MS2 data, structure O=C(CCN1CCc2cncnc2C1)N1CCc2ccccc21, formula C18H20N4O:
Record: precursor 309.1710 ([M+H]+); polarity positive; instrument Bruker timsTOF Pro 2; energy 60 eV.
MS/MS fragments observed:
65.0387,6 [C5H5+];
80.0496,3 [C5H6N+];
92.0500,27 [C6H6N+];
94.0654,5 [C6H8N+];
104.0502,3 [C7H6N+];
107.0608,4 [C6H7N2+];
119.0609,47 [C7H7N2+];
121.0766,16 [C7H9N2+];
128.0502,2 [C9H6N+];
131.0609,3 [C8H7N2+];
132.0562,3 [C7H6N3+];
133.0640,8;
146.0712,7 [C8H8N3+];
148.0876,100 [C8H10N3+]
CCS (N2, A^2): 177.8
